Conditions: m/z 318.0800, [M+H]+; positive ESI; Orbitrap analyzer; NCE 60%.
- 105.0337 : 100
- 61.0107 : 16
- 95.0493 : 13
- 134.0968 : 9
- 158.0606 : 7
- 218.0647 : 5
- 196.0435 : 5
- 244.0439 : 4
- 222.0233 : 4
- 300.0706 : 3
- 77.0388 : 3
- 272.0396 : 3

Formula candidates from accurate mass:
C11H18F3NO2S2 (-1.2 ppm), C10H14F3NO7 (+1.5 ppm), C16H15NO4S (+1.7 ppm), C11H10F3N5O3 (-2.7 ppm); 27 CHNOPSFCl formulas within 5 ppm
Q: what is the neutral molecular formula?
C16H15NO4S
In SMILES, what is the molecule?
O=C(O)CC1CC(C(=O)c2ccccc2)=C2SCCN2C1=O
